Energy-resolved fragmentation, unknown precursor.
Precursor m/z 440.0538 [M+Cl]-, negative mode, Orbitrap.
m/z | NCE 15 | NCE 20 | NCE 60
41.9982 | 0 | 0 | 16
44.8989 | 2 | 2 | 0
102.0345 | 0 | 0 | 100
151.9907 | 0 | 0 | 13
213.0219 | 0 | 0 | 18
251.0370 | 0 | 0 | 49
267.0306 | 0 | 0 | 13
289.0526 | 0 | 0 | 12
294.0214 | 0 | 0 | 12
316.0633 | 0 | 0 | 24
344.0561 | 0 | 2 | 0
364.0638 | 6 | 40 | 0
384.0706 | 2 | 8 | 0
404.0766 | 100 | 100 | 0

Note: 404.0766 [C20H14ClF3N3O-] is the top peak at low CE, replaced by 102.0345 [C7H4N-] once the energy is high.
1. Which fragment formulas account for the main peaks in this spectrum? 404.0766 C20H14ClF3N3O-, 364.0638 C20H12ClFN3O-, 316.0633 C19H11ClN3-, 289.0526 C18H10ClN2-, 251.0370 C15H8ClN2-, 213.0219 C12H6ClN2-, 151.9907 C7H3ClNO-, 102.0345 C7H4N-
2. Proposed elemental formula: C20H15ClF3N3O
3. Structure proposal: N#Cc1ccc(C2(C3CC3)c3cc(Cl)ccc3NC(=O)N2CC(F)(F)F)cc1
